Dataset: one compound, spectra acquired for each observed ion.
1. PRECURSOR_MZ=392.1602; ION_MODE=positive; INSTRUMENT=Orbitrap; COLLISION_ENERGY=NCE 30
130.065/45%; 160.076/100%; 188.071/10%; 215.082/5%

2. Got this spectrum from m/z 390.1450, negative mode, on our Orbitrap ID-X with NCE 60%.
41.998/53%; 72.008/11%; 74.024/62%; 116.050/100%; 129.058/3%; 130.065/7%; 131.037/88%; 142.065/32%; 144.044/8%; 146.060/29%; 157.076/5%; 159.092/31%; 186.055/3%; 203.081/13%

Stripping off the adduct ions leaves 391.1529 from 392.1602 as [M+H]+; 391.1523 from 390.1450 as [M-H]-.
1. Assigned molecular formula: C22H21N3O4
2. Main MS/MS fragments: from the [M-H]- precursor, 142.065 C10H8N-; 131.037 C8H5NO-; 116.050 C8H6N-; 74.024 C2H4NO2-; 41.998 CNO-
3. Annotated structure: COc1ccc2c(ccn2CC(=O)NC(Cc2c[nH]c3ccccc23)C(=O)O)c1
